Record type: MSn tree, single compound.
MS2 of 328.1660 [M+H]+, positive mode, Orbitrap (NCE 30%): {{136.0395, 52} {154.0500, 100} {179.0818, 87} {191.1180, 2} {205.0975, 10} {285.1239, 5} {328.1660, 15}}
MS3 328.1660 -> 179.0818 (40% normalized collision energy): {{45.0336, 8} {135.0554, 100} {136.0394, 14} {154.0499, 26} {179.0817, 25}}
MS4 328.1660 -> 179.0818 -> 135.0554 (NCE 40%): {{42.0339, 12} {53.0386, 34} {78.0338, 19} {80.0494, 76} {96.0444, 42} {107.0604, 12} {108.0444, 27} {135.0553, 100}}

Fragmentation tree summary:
C18H22N3O3+ -(C9H11NO)-> C9H11N2O2+ -(C2H4O)-> C7H7N2O+
Neutral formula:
C18H21N3O3
Canonical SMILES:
c1ccc(OC)c(N2CCN(C(=O)c3cccn(C)c3=O)CC2)c1
